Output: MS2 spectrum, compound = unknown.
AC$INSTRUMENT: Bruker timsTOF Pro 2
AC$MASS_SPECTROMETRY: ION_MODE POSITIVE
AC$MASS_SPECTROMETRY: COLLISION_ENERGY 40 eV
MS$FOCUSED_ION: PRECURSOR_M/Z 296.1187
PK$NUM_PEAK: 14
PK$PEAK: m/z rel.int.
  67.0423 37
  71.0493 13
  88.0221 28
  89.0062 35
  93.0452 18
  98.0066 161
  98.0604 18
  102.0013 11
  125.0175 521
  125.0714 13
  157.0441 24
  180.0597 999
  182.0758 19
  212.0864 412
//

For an [M+H]+ ion, the uncharged species has mass 296.1187 - 1.0073 = 295.1114 Da.
Formula: C12H17N5O2S, +3.8 ppm, RDBE 7 (one of 32 candidates at 10 ppm).
Proposed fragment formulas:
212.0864 C9H14N3OS+, loss of C3H4N2O
180.0597 C8H10N3S+, loss of C4H8N2O2
125.0175 C5H5N2S+, loss of C7H13N3O2
98.0066 C4H4NS+, loss of C8H14N4O2
67.0423 C4H5N+, loss of C8H13N4O2S
Compound: CCc1nsc(N2CC(OC)CC2c2nnc(C)o2)n1; Formula: C12H17N5O2S
